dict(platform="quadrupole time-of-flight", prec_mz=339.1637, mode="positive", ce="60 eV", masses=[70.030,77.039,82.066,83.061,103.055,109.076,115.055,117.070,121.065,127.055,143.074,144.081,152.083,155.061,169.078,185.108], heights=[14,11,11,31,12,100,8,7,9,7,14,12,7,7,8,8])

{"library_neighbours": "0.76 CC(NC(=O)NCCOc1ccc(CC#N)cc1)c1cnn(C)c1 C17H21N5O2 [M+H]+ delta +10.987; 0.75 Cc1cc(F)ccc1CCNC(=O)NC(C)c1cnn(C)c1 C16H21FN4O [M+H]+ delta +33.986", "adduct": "[M+H]+", "formula": "C16H20F2N4O2", "fragments": "121.065 C8H9O+; 109.076 C6H9N2+; 103.055 C8H7+; 83.061 C4H7N2+; 70.030 C3H4NO+", "name": "1-{1-[3-(difluoromethoxy)phenyl]ethyl}-3-[1-(1-methyl-1H-pyrazol-4-yl)ethyl]urea", "smiles": "c1c(OC(F)F)cccc1C(C)NC(=O)NC(C)c1cnn(C)c1"}
